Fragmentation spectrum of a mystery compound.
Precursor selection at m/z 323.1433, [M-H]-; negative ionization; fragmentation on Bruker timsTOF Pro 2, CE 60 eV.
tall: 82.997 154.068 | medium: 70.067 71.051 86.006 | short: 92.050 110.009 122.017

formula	C16H24N2O3S
smiles	CC(C)(CO)C(NC(=O)NC1CC2CCC1O2)c1cccs1
